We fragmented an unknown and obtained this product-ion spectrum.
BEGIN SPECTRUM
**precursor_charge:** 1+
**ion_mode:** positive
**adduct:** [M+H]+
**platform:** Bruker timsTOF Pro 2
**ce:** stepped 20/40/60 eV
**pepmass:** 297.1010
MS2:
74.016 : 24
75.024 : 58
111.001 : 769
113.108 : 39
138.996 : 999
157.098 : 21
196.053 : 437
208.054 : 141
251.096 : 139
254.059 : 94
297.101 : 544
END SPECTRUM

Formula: C14H17ClN2O3
Smiles: O=C(O)CN1CCCN(C(=O)c2cccc(Cl)c2)CC1
Name: 2-[4-(3-chlorobenzoyl)-1,4-diazepan-1-yl]acetic acid
